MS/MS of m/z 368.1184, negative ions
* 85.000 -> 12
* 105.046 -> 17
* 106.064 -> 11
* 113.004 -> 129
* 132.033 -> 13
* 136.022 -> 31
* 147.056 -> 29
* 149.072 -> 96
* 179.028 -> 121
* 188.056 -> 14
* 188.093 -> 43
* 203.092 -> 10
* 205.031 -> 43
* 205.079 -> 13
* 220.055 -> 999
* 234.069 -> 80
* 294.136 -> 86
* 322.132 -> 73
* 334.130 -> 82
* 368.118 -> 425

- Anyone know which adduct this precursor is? [M-H]-
- Top-ranked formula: C18H19N5O2S
- Assign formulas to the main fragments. 220.055 C10H10N3OS-, 179.028 C8H7N2OS-, 149.072 C8H9N2O-
- Fragment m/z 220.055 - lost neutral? C8H8N2O
- Annotated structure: COc1ccc(-n2c(C)nnc2SCC(=O)NCc2cccnc2)cc1
- Instrument: Bruker timsTOF Pro 2
- CE: 20 eV
- Collision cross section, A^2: 193.9
